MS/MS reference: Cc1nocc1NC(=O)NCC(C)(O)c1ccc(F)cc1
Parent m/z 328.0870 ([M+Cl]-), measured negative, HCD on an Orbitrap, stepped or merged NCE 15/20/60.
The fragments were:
m/z 292.1087; 100 | 328.0854; 43 | 194.0610; 35 | 251.0823; 19 | 99.0192; 17 | 41.9980; 14
